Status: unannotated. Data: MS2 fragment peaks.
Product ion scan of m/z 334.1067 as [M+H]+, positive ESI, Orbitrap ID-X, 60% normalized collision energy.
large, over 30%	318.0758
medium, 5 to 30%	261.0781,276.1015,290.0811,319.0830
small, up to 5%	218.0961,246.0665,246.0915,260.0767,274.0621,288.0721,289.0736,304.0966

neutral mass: 333.1001
precursor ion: C20H16NO4+
fragments: 319.0830 C19H13NO4+; 318.0758 C19H12NO4+; 290.0811 C18H12NO3+; 276.1015 C18H14NO2+; 261.0781 C17H11NO2+
neutral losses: CH3 (a methyl radical) to 319.0830
formula: C20H15NO4
rdbe: 14
class: Alkaloids and derivatives > Benzophenanthridine alkaloids
np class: Alkaloids; Tyrosine alkaloids
groups: aniline nitrogen; benzene ring
smiles: c12ccc3cc4c(cc3c1N(C)Cc1c-2ccc2c1OCO2)OCO4
name: Dihydrosanguinarine
